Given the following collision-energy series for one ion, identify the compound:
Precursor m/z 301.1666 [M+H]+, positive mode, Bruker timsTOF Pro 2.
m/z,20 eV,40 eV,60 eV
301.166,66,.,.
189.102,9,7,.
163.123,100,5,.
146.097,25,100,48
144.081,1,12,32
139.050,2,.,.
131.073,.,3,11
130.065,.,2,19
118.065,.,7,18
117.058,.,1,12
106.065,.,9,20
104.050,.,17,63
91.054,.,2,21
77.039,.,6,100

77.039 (C6H5+) becomes the base peak at high energy, while 163.123 (C10H15N2+) holds that role at low energy.
What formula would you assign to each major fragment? 163.123 C10H15N2+, 146.097 C10H12N+, 144.081 C10H10N+, 131.073 C9H9N+, 130.065 C9H8N+, 118.065 C8H8N+, 117.058 C8H7N+, 106.065 C7H8N+
Formula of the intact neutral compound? C16H20N4O2
Predicted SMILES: Cc1noc(C)c1NC(=O)NC1CCN(c2ccccc2)C1
